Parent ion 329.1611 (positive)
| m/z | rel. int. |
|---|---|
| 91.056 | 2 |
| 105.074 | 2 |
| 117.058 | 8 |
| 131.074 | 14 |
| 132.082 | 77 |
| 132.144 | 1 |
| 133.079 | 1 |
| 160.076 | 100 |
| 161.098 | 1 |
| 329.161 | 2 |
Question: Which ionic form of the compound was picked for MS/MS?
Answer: [M+H]+
Question: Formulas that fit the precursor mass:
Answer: C9H22ClFN8O2 (0.0 ppm), C17H20N4O3 (+0.9 ppm), C14H21FN4O4 (-2.6 ppm), C9H24N6O5S (+2.8 ppm); 45 CHNOPSFCl formulas within 10 ppm
Question: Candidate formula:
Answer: C17H20N4O3
Question: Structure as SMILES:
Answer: Cc1noc(C2CC(O)CN2C(=O)c2ccc3c(c2)N(C)CC3)n1
Question: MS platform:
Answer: Bruker timsTOF Pro 2
Question: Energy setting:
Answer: 20/40/60 eV combined
Question: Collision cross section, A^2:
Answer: 197.9
